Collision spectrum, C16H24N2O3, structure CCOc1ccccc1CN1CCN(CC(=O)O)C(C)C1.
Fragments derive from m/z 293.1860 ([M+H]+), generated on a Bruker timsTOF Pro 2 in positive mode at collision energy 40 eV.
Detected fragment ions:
79.055	45	C6H7+
91.055	999	C7H7+
105.070	50	C8H9+
107.050	239	C7H7O+
107.086	211	C8H11+
115.055	45	C9H7+
117.071	72	C9H9+
135.081	636	C9H11O+
Ion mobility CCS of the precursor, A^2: 165.2
